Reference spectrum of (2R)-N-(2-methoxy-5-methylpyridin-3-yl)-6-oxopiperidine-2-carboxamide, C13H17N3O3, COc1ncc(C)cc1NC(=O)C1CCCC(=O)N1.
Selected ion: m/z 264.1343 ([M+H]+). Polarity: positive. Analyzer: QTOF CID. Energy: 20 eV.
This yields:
**Strong, > 30 %** 98.0605 [C5H8NO+]	139.0872 [C7H11N2O+]
**Medium, 5–30 %** 124.0636 [C6H8N2O+]	232.1088 [C12H14N3O2+]	264.1351 [C13H18N3O3+]
